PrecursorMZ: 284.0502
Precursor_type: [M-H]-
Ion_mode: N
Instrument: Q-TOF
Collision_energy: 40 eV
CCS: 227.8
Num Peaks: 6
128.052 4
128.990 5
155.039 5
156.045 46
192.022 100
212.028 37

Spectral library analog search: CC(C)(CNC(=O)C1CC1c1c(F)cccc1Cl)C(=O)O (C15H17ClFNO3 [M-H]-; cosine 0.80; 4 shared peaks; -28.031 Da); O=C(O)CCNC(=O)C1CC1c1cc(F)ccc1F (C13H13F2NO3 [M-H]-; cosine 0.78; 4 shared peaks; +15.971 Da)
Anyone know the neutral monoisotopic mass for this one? 285.0568
Chemical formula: C13H13ClFNO3
For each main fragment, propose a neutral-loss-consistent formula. 212.028 C10H8ClFNO-; 192.022 C10H7ClNO-; 156.045 C10H6NO-; 128.990 C6H3ClF-
Structure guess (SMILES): O=C(O)CCNC(=O)C1CC1c1c(F)cccc1Cl
Which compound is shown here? 3-{[2-(2-chloro-6-fluorophenyl)cyclopropyl]formamido}propanoic acid
